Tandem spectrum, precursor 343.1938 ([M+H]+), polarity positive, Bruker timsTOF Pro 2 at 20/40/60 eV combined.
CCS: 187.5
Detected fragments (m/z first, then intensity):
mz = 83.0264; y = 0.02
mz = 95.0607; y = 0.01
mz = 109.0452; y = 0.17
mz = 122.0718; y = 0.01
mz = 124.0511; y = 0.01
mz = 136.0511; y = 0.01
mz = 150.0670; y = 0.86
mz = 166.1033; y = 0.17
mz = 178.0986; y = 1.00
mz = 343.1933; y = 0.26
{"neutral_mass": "342.1856", "precursor_ion": "C19H24FN4O+", "fragments": "178.0986 C9H12N3O+; 166.1033 C10H13FN+; 150.0670 C7H8N3O+; 109.0452 C7H6F+", "diagnostic_ions": "109.0452 = fluorobenzyl", "formula": "C19H23FN4O", "rdbe": "10", "groups": "urea; benzene ring; pyrazole; aryl fluoride", "smiles": "Cn1nc(C2CCC2)cc1NC(=O)N(Cc1ccccc1F)C1CC1"}
